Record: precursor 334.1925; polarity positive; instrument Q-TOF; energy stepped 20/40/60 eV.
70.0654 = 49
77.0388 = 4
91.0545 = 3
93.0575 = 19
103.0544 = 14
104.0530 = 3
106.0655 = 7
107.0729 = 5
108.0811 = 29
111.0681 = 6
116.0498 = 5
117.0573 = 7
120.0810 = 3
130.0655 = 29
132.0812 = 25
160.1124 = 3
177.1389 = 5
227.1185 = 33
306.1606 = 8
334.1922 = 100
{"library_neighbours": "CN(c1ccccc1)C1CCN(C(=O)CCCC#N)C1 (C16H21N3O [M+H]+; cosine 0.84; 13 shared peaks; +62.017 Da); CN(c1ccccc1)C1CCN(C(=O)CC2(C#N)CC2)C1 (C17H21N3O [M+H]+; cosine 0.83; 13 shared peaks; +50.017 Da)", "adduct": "[M+H]+", "formula": "C21H23N3O", "fragments": "227.1185 C14H15N2O+, 108.0811 C7H10N+, 70.0654 C4H8N+", "diagnostic_ions": "70.0654 = pyrrolinium (proline/pyrrolidine immonium)", "smiles": "CN(c1ccccc1)C1CCN(C(=O)CCc2ccc(C#N)cc2)C1"}
